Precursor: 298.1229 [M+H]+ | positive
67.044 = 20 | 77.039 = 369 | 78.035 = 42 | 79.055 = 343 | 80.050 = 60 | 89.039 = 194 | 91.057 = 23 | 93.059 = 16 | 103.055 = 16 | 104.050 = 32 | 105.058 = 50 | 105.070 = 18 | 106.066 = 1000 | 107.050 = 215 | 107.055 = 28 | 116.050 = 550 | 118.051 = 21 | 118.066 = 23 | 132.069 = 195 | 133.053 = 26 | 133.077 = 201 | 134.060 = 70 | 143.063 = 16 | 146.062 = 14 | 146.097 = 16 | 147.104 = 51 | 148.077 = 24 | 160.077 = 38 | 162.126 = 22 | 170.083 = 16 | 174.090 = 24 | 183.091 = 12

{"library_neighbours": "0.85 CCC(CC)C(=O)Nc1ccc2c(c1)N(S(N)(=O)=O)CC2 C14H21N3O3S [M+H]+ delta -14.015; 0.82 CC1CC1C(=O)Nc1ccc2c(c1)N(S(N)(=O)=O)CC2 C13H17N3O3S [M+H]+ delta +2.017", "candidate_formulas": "C8H14F3N7O2 (-1.6 ppm), C10H17F6NO2 (-2.4 ppm), C13H19N3O3S (+3.1 ppm), C10H18ClF2N5O (-3.9 ppm); 31 CHNOPSFCl formulas within 10 ppm", "formula": "C13H19N3O3S", "fragments": "116.050 C8H6N+; 106.066 C7H8N+; 77.039 C6H5+", "smiles": "CC(C)(C)C(=O)Nc1ccc2c(c1)N(S(N)(=O)=O)CC2", "instrument": "Bruker timsTOF Pro 2", "collision_energy": "60 eV", "ccs": "170.7"}
